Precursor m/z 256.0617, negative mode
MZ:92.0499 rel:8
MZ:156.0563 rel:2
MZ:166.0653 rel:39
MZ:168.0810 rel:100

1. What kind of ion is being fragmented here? [M-H]-
2. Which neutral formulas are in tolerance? C14H11NO4 (+0.7 ppm), C7H11N7O2S (-2.0 ppm), C7H17ClN3O3P (-2.4 ppm); 12 CHNOPSFCl formulas within 5 ppm
3. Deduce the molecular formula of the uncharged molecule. C14H11NO4
4. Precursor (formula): C14H10NO4-
5. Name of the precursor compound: 4,4'-Iminodibenzoic acid
6. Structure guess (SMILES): O=C(O)c1ccc(Nc2ccc(C(=O)O)cc2)cc1
7. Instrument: Orbitrap ID-X
8. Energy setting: NCE 60%
